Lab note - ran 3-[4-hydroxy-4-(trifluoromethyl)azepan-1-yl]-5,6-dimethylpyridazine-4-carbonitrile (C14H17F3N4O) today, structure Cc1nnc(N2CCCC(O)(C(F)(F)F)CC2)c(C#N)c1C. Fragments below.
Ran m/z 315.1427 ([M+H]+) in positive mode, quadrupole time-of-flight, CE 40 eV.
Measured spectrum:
strong (>30%): 149.0826 161.0829 175.0986 297.1324 315.1431
medium (5-30%): 134.0715 173.0828 237.1137
